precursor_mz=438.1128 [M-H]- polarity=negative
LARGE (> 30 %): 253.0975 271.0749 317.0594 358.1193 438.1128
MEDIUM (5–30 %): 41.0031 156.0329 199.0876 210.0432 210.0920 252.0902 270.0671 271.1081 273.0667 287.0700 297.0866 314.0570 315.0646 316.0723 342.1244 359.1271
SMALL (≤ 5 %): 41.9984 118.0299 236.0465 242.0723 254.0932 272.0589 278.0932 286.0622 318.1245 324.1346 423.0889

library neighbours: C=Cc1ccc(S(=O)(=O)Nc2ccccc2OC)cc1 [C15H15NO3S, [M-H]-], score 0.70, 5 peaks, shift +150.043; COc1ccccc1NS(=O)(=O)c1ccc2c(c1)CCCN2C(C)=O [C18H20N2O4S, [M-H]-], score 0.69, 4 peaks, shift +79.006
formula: C22H21N3O5S
fragments: 423.0889 C21H17N3O5S-; 317.0594 C15H13N2O4S-; 253.0975 C15H13N2O2-; 199.0876 C12H11N2O-; 118.0299 C7H4NO-; 41.0031 C2HO-
diagnostic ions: 41.9984 = cyanate
smiles: c1(OC)ccccc1NS(=O)(=O)c1ccc2c(c1)C(=O)N(CCC)c1ncccc1O2
instrument: Orbitrap ID-X, MSn scans merged into one pseudo-MS2
collision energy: NCE 20/40/45/60 merged
